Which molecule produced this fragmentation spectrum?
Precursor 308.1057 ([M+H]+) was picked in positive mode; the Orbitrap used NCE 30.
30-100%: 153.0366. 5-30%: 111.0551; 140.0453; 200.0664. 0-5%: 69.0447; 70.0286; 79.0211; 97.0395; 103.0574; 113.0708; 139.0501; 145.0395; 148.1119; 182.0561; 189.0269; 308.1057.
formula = C14H17N3O3S
smiles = CCc1sc(C(=O)N2CCN3C(=O)NC(=O)C3C2)cc1C
